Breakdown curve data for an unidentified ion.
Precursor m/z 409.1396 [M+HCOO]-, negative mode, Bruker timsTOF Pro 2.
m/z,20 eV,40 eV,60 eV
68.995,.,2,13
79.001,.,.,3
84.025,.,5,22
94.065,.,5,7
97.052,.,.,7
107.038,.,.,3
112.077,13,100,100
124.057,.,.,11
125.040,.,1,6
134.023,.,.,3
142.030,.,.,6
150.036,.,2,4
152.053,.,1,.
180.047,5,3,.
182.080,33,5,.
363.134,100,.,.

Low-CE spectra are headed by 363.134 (C16H19F4N2O3-); high-CE spectra are headed by 112.077 (C6H10NO-).
Formula	C16H20F4N2O3
Smiles	CC1(C)CN(C(=O)NCc2ccc(CO)c(F)c2)CC(C(F)(F)F)O1
